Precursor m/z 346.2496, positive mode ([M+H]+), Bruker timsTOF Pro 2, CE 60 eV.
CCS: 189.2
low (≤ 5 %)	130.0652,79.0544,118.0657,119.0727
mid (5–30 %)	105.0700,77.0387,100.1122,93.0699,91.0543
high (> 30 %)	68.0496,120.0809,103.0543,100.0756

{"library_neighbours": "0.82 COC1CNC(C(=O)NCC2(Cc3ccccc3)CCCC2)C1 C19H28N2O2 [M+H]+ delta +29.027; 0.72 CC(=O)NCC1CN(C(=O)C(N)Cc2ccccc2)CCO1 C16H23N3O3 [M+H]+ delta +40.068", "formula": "C20H31N3O2", "precursor_ion": "C20H32N3O2+", "fragments": "120.0809 C8H10N+, 105.0700 C8H9+, 103.0543 C8H7+, 100.0756 C5H10NO+, 68.0496 C4H6N+", "diagnostic_ions": "91.0543 = benzyl/tropylium, 77.0387 = phenyl", "smiles": "COC1CNC(C(=O)NCC(c2ccccc2)N2CCC(C)CC2)C1"}
